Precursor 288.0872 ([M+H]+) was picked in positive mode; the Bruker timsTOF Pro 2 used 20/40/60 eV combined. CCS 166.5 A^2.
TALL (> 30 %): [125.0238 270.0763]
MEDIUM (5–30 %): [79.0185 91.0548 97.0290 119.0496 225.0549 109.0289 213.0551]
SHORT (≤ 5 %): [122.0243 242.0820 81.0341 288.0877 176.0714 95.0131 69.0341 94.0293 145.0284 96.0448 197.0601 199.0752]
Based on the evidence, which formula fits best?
C15H13NO5
Any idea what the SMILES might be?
O=C(O)c1ccc(CNC(=O)C2Cc3ccccc3O2)o1
